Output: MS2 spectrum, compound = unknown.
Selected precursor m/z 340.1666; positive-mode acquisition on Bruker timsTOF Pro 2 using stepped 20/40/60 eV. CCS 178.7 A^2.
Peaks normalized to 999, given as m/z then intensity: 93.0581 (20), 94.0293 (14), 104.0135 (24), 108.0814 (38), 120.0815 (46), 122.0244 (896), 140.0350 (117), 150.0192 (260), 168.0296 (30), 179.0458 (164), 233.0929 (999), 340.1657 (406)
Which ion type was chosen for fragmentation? [M+H]+. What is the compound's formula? C19H21N3O3. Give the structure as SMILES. CN(c1ccccc1)C1CCN(C(=O)c2ccnc(C(=O)O)c2)CC1.
